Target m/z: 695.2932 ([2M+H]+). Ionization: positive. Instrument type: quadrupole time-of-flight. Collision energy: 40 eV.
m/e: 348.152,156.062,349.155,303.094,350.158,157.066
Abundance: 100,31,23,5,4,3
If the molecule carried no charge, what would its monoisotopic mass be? 347.1445. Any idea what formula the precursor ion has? C36H39F4N6O4+. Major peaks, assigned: 348.152 C18H20F2N3O2+; 303.094 C16H13F2N2O2+; 156.062 C8H8F2N+. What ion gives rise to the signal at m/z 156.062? C8H8F2N+. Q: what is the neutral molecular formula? C18H19F2N3O2. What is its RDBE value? 10. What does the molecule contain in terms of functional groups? amide; aniline nitrogen; benzene ring; aryl fluoride. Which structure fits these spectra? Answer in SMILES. CN(C)C(=O)c1ccc(NC(=O)CN(C)c2c(F)cccc2F)cc1.
